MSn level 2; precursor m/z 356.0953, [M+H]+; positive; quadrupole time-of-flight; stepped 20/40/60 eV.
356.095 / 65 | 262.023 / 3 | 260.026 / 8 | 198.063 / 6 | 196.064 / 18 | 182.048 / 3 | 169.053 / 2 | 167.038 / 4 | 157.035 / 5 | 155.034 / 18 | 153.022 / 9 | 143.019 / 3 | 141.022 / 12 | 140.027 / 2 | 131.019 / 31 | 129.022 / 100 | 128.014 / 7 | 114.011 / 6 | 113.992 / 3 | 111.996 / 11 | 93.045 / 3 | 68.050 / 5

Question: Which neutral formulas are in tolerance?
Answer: C14H18ClN5O2S (+3.0 ppm), C11H16ClF2N5O4 (+6.0 ppm), C17H20ClFNO2P (-6.8 ppm), C19H18ClN3S (-8.4 ppm); 104 CHNOPSFCl formulas within 10 ppm
Question: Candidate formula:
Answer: C14H18ClN5O2S
Question: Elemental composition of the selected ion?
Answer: C14H19ClN5O2S+
Question: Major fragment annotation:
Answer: 196.064 C9H11ClN3+, 141.022 C6H6ClN2+, 129.022 C5H6ClN2+
Question: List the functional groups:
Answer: sulfonamide; pyridine; piperazine; pyrazole; aryl chloride
Question: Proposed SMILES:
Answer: Cc1cnn(C)c1S(=O)(=O)N1CCN(c2ccc(Cl)cn2)CC1
